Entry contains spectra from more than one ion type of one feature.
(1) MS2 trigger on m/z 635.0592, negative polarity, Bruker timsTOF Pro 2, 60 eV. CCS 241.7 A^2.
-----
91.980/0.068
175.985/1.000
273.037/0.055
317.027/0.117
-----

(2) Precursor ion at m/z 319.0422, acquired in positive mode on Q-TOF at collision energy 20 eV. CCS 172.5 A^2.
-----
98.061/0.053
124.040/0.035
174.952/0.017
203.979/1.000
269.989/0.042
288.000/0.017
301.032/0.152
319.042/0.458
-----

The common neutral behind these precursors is 318.0332 from 635.0592 as [2M-H]-; 318.0349 from 319.0422 as [M+H]+.
Molecular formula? C11H14N2O5S2. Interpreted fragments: from the [M+H]+ precursor, 301.032 C11H13N2O4S2+; 269.989 C10H8NO4S2+; 203.979 C6H6NO3S2+; 124.040 C6H6NO2+; 98.061 C5H8NO+. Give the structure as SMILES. N1(C(=O)c2cc(S(=O)(=O)NC)cs2)CCC(C(=O)O)C1.
